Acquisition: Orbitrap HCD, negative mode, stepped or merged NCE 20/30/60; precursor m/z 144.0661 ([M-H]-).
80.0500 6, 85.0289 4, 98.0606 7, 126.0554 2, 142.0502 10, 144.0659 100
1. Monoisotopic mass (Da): 145.0739
2. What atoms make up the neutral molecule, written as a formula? C6H11NO3
3. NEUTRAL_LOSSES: CH2O2 (formic acid (or H2O + CO)) to 98.0606
4. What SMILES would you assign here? CC1(C(=O)O)CC(O)CN1
